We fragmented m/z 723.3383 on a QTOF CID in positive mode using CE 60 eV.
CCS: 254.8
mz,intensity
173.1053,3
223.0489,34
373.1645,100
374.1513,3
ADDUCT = [2M+Na]+
NEUTRAL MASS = 350.1743
FORMULA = C20H22N4O2
FRAGMENTS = 373.1645 C20H22N4NaO2+, 223.0489 C11H8N2NaO2+
SMILES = CCCC(NC(=O)CCc1nc2ccccc2c(=O)[nH]1)c1ccccn1
